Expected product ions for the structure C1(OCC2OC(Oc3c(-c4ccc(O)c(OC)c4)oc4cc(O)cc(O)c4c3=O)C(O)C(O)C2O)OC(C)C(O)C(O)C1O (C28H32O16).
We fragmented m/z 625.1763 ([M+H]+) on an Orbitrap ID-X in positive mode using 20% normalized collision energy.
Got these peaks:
(71.0488 3) "C4H7O+"
(85.0281 7) "C4H5O2+"
(129.0543 6) "C6H9O3+"
(317.0656 100) "C16H13O7+"
